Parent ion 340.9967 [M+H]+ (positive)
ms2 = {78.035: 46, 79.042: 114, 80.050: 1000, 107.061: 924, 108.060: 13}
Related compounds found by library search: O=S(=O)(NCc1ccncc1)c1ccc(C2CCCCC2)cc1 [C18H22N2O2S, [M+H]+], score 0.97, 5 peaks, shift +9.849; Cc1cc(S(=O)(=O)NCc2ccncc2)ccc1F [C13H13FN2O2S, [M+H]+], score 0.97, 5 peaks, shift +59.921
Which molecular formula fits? C13H13BrN2O2S
Elemental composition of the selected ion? C13H14BrN2O2S+
Anyone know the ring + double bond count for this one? 8
Q: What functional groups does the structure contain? sulfonamide, benzene ring, pyridine, aryl bromide
Structure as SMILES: O=S(=O)(NCc1ccncc1)c1ccc(Br)cc1C
Instrument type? Bruker timsTOF Pro 2
Collision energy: 60 eV
